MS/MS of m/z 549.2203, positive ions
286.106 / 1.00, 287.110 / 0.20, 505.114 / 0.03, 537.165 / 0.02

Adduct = [2M+Na]+
Neutral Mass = 263.1158
Formula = C14H17NO4
Instrument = Bruker timsTOF Pro 2
Collision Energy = 20 eV
Ccs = 215.6
